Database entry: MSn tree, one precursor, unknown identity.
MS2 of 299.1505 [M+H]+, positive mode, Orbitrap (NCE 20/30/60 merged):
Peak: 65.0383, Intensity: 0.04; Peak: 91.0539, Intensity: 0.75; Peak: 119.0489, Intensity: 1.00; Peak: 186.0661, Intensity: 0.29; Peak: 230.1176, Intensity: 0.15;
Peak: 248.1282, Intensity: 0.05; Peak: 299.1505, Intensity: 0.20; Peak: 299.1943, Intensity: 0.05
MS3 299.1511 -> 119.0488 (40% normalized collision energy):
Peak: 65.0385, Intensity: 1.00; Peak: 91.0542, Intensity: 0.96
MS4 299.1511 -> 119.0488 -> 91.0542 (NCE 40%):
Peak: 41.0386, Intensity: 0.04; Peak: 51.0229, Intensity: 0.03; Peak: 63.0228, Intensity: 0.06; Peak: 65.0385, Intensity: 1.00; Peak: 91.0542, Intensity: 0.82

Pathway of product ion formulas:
C16H19N4O2+ -(C8H12N4O)-> C8H7O+ -(CO)-> C7H7+
1. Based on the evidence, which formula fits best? C16H18N4O2
2. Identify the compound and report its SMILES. C1OCC2CN(C(=O)c3cccc(Cn4ccnn4)c3)CC12
